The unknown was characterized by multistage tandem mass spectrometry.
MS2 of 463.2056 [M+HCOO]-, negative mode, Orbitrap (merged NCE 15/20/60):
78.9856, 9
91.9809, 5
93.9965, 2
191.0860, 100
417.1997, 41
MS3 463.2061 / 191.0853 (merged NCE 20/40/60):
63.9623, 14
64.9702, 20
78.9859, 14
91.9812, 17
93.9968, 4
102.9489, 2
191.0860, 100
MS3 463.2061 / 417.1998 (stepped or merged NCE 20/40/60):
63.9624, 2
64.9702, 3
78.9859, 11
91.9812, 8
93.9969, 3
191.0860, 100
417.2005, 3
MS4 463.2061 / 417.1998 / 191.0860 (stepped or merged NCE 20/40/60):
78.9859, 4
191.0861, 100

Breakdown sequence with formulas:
C19H35N4O5S2-, minus C12H20N2O3S gives C7H15N2O2S-
C19H35N4O5S2-, minus CH2O2 gives C18H33N4O3S2-, minus C11H18N2OS gives C7H15N2O2S-
formula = C18H34N4O3S2
smiles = CS(=O)(=O)NCC1CCCCN1C(=O)NCC1(N2CCSCC2)CCCC1
